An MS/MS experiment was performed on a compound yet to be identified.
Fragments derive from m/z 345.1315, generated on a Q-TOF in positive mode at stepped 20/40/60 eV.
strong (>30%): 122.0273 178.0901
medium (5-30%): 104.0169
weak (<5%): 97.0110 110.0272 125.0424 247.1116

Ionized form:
[M+H]+
Computed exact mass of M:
344.1228
Empirical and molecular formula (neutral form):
C15H24N2O3S2
Calculate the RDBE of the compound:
5
Groups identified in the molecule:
sulfone; urea; thiophene
Which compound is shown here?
7,7-dimethyl-1,1-dioxo-N-[1-(thiophen-2-yl)propan-2-yl]-1lambda6,4-thiazepane-4-carboxamide
Propose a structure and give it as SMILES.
CC(Cc1cccs1)NC(=O)N1CCC(C)(C)S(=O)(=O)CC1
